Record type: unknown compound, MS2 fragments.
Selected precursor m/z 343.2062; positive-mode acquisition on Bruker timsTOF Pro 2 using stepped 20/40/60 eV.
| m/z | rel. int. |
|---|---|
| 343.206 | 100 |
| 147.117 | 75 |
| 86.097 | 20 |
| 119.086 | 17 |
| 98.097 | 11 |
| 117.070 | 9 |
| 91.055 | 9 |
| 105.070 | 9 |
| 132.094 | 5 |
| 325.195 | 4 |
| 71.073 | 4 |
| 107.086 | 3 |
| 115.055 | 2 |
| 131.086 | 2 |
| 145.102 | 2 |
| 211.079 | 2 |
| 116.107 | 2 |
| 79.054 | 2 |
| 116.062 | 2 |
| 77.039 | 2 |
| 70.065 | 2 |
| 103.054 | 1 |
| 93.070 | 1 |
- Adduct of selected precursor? [M+H]+
- What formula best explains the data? C17H30N2O3S
- Structural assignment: Cc1c(C)c(C)c(S(=O)(=O)NCC(C)(O)CN(C)C)c(C)c1C
